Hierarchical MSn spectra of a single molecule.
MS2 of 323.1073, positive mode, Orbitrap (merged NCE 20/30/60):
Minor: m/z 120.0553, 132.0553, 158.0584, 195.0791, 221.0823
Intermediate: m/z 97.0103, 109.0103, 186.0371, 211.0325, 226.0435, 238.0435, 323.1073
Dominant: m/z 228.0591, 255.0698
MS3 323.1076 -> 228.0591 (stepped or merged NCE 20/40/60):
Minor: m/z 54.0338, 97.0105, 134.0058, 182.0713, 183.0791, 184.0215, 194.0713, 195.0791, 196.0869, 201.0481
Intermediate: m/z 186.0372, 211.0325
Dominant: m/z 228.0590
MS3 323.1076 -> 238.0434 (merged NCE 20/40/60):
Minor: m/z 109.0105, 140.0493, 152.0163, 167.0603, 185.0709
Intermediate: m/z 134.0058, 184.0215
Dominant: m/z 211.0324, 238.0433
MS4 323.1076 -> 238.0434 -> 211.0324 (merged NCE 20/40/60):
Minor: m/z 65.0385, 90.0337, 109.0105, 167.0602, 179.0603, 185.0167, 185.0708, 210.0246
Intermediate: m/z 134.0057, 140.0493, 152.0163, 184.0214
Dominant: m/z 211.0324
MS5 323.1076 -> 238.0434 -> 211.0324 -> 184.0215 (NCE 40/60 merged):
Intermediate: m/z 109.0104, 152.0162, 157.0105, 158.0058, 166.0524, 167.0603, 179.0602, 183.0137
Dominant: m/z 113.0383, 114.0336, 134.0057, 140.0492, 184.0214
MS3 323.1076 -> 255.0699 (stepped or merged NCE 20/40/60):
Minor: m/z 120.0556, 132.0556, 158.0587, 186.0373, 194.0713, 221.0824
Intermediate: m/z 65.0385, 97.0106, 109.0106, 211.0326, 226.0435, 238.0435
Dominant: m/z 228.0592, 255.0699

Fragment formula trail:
C16H15N6S+ -(C3H7N3)-> C13H8N3S+ -(CHN)-> C12H7N2S+ -(CHN)-> C11H6NS+
C16H15N6S+ -(C3H4N2)-> C13H11N4S+
1. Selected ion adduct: [M+H]+
2. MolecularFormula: C16H14N6S
3. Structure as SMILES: c1cnc2ncnc(NCC(c3ccsc3)n3cccn3)c2c1
